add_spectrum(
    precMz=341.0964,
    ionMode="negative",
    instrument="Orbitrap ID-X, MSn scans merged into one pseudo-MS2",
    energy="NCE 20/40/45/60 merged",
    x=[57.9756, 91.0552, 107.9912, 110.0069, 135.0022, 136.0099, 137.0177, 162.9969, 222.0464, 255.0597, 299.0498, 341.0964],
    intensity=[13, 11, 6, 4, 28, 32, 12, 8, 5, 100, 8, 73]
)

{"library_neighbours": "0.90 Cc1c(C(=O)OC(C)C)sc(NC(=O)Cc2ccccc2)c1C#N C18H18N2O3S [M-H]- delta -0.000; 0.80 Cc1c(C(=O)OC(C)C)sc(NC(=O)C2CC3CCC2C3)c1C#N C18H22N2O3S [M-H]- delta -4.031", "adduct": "[M-H]-", "neutral_mass": "342.1038", "formula": "C18H18N2O3S", "fragments": "137.0177 C6H5N2S-, 136.0099 C6H4N2S-, 135.0022 C6H3N2S-, 107.9912 C5H2NS-, 91.0552 C7H7-", "groups": "ester; urea; benzene ring; thiophene", "smiles": "CC1=C(C(=O)OCc2ccccc2)C(c2ccsc2)NC(=O)N1C"}
